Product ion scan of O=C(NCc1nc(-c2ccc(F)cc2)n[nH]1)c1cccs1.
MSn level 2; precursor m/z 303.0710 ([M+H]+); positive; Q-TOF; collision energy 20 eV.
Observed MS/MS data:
**Dominant (30-100%)** 110.990; 176.063; 303.072
**Intermediate (5-30%)** 112.986; 285.061
